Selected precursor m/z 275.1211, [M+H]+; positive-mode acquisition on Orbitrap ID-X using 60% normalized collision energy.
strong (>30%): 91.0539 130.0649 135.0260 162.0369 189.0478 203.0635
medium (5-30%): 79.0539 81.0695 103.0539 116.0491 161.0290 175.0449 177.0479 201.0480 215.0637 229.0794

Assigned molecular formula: C15H18N2OS
Peak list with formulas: 229.0794 C13H13N2S+; 215.0637 C12H11N2S+; 203.0635 C11H11N2S+; 201.0480 C11H9N2S+; 189.0478 C10H9N2S+; 162.0369 C9H8NS+; 81.0695 C6H9+; 79.0539 C6H7+
What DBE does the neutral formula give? 8
Annotation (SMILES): OC1CCCN(c2ncc(-c3ccccc3)s2)CC1
